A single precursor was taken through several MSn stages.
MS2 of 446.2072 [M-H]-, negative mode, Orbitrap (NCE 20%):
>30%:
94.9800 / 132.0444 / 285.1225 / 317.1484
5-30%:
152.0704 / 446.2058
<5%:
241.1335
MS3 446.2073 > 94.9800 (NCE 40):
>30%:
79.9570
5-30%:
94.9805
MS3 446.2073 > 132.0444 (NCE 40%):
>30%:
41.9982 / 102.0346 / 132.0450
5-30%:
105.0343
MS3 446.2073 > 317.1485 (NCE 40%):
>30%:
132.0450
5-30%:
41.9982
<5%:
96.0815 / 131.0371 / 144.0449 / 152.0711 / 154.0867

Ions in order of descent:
C26H28N3O4- -(C18H22N2O3)-> C8H6NO-
C26H28N3O4- -(C9H7N)-> C17H21N2O4-
Composition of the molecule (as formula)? C26H29N3O4
Q: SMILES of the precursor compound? COC(=O)C(Cc1c[nH]c2ccccc12)NC(=O)C(CC(C)C)N1Cc2ccccc2C1=O
Putative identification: EiM08-03966
